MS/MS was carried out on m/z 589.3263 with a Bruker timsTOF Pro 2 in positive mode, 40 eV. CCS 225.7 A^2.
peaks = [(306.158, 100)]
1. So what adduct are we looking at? [2M+Na]+
2. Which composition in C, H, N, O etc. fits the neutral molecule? C17H21N3O
3. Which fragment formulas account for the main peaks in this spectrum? 306.158 C17H21N3NaO+
